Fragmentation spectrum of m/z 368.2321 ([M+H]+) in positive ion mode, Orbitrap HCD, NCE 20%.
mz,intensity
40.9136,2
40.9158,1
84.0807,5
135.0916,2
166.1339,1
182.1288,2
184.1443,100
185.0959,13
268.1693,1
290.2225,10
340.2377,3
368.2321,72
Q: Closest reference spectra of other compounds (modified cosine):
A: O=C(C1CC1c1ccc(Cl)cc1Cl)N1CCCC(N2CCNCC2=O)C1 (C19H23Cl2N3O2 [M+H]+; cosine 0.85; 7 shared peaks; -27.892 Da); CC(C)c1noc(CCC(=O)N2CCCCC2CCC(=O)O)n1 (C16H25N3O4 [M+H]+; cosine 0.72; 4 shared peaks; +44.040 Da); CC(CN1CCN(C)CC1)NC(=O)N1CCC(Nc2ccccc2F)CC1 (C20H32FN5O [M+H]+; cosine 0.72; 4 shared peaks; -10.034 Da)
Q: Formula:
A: C22H29N3O2
Q: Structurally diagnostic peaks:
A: 84.0807 = tetrahydropyridinium (piperidine type)
Q: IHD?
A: 10
Q: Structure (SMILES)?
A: O=C(C1CC12CCCc1ccccc12)N1CCCC(N2CCNCC2=O)C1
